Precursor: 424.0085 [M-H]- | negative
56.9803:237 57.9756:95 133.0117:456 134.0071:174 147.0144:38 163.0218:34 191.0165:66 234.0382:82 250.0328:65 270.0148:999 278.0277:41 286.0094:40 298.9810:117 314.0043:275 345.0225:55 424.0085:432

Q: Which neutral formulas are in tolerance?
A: C18H16ClNO5S2 (-0.2 ppm), C13H8ClF4N5O5 (+1.8 ppm), C19H11F4NO2S2 (-2.3 ppm), C23H7NO8 (-3.3 ppm), C13H10F3N3O8S (+4.0 ppm); 136 CHNOPSFCl formulas within 5 ppm
Q: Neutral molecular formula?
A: C18H16ClNO5S2
Q: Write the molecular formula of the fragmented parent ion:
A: C18H15ClNO5S2-
Q: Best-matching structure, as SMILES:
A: COC(=O)c1sc2ccccc2c1S(=O)(=O)Nc1cc(C)c(Cl)cc1OC
Q: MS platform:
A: Orbitrap ID-X, MSn scans merged into one pseudo-MS2
Q: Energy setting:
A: stepped or merged NCE 20/40/45/60
